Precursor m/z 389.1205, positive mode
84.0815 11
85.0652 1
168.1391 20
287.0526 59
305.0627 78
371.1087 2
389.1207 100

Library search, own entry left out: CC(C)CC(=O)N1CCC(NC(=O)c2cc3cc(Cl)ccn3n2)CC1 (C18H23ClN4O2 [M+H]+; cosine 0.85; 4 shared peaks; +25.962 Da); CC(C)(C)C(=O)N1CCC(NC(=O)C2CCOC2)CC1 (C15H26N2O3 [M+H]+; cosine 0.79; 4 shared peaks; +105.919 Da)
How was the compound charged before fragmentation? [M+H]+
State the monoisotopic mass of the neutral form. 388.1127
Possible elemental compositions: C16H24N2O5S2 (+1.4 ppm), C9H22ClFN10S2 (-2.7 ppm), C13H26Cl2N4O3S (+7.6 ppm), C10H19F6N4O3P (+8.6 ppm), C19H17F5O3 (+8.9 ppm); 163 CHNOPSFCl formulas within 10 ppm
Formula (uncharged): C16H24N2O5S2
Fragment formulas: 305.0627 C11H17N2O4S2+; 287.0526 C11H15N2O3S2+; 168.1391 C10H18NO+
Signature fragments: 84.0815 = tetrahydropyridinium (piperidine type)
Please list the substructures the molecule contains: carboxylic acid; amide; sulfonamide; piperidine; thiophene
Structure, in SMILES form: Cc1csc(C(=O)O)c1S(=O)(=O)NC1CCN(C(=O)C(C)(C)C)CC1
Instrument: Bruker timsTOF Pro 2
Which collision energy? 20 eV
Collision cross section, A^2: 187.6
